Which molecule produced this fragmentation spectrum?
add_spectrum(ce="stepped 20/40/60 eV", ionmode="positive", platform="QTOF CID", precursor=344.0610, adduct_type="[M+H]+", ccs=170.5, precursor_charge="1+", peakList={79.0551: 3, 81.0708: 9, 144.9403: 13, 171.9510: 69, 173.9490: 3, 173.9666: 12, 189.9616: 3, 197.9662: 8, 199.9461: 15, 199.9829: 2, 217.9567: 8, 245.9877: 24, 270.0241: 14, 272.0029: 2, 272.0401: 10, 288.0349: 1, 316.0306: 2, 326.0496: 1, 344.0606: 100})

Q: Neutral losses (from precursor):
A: C3H6O2 (C3H6O2 (methyl acetate or propionic acid)) to 270.0241
Q: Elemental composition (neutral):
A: C13H18BrN3O3
Q: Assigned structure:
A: CCOC(=O)c1ncc(Br)c(NC2CC(O)C2(C)C)n1
Q: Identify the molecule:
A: ethyl 5-bromo-4-[(3-hydroxy-2,2-dimethylcyclobutyl)amino]pyrimidine-2-carboxylate
